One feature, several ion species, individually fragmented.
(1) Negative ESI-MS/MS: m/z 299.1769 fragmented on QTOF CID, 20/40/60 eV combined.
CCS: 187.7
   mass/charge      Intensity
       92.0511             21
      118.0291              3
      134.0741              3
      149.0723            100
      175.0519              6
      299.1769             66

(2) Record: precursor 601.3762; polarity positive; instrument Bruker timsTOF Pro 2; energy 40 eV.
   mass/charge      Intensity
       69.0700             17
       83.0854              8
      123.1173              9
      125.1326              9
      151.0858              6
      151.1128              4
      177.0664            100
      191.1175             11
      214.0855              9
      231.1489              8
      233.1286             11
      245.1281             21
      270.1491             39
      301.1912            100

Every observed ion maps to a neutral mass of 300.1842 from 299.1769 as [M-H]-, 300.1845 from 601.3762 as [2M+H]+.
{"formula": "C18H24N2O2", "fragments": "from the [M-H]- precursor, 175.0519 C9H7N2O2-, 149.0723 C8H9N2O-, 92.0511 C6H6N-", "smiles": "O=C(NC)c1cccc(NC(=O)C2C(C=C(C)C)C2(C)C)c1", "name": "3-[2,2-dimethyl-3-(2-methylprop-1-en-1-yl)cyclopropaneamido]-N-methylbenzamide"}
